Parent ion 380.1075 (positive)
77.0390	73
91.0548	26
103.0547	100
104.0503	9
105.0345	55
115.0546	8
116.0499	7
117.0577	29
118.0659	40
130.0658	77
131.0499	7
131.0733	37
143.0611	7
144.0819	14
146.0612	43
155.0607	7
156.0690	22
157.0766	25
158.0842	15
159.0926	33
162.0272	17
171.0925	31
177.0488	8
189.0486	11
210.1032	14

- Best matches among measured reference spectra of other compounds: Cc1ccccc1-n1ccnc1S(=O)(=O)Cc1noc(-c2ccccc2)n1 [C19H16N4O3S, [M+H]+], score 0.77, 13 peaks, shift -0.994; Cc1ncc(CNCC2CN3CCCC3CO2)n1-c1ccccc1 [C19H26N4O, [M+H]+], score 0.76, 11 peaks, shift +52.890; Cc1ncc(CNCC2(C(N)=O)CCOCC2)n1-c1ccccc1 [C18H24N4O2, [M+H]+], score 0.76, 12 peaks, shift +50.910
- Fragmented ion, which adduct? [M+H]+
- Deduce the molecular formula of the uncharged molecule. C20H17N3O3S
- Structurally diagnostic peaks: 77.0390 = phenyl
- Propose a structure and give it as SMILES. Cc1cccc(-n2ccnc2S(=O)(=O)Cc2cc(-c3ccccc3)on2)c1
- Which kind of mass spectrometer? Bruker timsTOF Pro 2
- Collision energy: 60 eV
- CCS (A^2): 189.4
